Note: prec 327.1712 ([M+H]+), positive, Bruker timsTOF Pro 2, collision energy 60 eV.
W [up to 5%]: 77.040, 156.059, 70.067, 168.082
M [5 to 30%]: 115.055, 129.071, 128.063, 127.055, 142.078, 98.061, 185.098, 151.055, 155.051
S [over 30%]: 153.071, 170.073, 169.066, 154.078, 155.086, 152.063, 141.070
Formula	C19H22N2O3
Groups	amide; lactam; methoxy; benzene ring
Smiles	c1(OC)ccc2ccccc2c1CCNC(=O)C1CCCC(=O)N1
